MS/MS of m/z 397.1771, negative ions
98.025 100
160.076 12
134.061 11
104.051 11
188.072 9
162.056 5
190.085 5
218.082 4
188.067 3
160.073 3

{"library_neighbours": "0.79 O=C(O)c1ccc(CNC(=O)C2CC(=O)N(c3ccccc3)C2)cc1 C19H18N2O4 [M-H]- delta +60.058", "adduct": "[M+HCOO]-", "candidate_formulas": "C21H24N2O3 (+0.6 ppm), C11H22F2N8O3 (+1.7 ppm), C9H24F4N8S (+2.3 ppm), C16H22F2N6O (-9.7 ppm); 47 CHNOPSFCl formulas within 10 ppm", "formula": "C21H24N2O3", "rdbe": "11", "groups": "amide, lactam, alcohol, benzene ring", "smiles": "CCc1ccccc1N1CC(C(=O)NCc2cccc(CO)c2)CC1=O", "instrument": "Bruker timsTOF Pro 2", "collision_energy": "60 eV", "ccs": "197.8"}
